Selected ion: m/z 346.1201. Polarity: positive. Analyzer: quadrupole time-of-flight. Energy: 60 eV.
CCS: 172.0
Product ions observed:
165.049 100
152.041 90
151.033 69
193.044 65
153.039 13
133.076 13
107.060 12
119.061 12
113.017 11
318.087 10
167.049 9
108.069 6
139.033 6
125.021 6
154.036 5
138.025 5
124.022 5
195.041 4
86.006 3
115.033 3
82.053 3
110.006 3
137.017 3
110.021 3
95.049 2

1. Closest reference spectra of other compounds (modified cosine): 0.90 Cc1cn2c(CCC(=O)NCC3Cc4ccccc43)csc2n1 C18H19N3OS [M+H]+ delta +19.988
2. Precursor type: [M+H]+
3. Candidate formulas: C10H24N3O6PS (+1.4 ppm), C15H18F3N3OS (+1.6 ppm), C16H19F3NO2P (+6.6 ppm); 74 CHNOPSFCl formulas within 10 ppm
4. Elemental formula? C15H18F3N3OS
5. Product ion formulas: 318.087 C13H15F3N3OS+, 193.044 C9H9N2OS+, 139.033 C6H7N2S+
6. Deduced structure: Cc1cn2c(CCC(=O)N(CC(F)(F)F)C3CCC3)csc2n1
